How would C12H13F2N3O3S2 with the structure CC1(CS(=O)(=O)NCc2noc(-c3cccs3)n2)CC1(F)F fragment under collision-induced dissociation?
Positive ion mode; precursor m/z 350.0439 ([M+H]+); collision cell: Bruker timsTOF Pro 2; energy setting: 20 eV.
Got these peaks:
77.020 76 C3H3F2+
85.045 39 C5H6F+
105.052 100 C5H7F2+
110.991 31
112.986 2 C5H2FS+
114.073 3
153.013 3
165.012 24 C7H5N2OS+
182.039 59
184.035 2
227.991 15
246.070 57
248.069 3
350.045 70 C12H14F2N3O3S2+
